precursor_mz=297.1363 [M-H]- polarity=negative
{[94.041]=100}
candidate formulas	C13H19FN4O3 (-1.8 ppm), C16H18N4O2 (+2.0 ppm), C13H22ClF3N2 (+4.1 ppm), C15H22O6 (+6.5 ppm), C13H22N4O2S (-9.3 ppm); 28 CHNOPSFCl formulas within 10 ppm
formula	C16H18N4O2
fragments	94.041 C4H4N3-
rdbe	10
smiles	c1(C2OCCC2CNC(=O)Nc2ccnnc2)ccccc1
instrument	Bruker timsTOF Pro 2
collision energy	60 eV
ccs	175.8
